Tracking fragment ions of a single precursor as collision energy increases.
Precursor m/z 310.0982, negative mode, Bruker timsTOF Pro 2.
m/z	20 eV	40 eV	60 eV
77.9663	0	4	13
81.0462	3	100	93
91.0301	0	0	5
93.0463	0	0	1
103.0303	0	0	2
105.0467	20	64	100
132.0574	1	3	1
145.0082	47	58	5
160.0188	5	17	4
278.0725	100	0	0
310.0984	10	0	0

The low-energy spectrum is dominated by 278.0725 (C11H12N5O2S-), the high-energy spectrum by 105.0467 (C6H5N2-).
1. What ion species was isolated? [M-H]-
2. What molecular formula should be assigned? C12H17N5O3S
3. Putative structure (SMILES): COC1CC(c2ncc[nH]2)N(S(=O)(=O)c2cn(C)cn2)C1
